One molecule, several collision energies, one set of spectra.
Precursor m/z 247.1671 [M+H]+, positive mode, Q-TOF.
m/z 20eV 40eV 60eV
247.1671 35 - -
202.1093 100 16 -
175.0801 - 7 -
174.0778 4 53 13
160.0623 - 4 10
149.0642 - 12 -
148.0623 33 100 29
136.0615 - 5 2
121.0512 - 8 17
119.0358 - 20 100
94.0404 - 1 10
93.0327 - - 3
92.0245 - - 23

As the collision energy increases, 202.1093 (C10H12N5+) gives way to 119.0358 (C5H3N4+) as the dominant ion.
Q: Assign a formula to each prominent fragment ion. 202.1093 C10H12N5+; 174.0778 C8H8N5+; 148.0623 C6H6N5+; 121.0512 C5H5N4+; 119.0358 C5H3N4+
Determine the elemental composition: C12H18N6
Proposed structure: CCNC1CCN(c2[nH]cnc3ncnc2-3)CC1
Substance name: N-ethyl-1-(1H-purin-6-yl)piperidin-4-amine
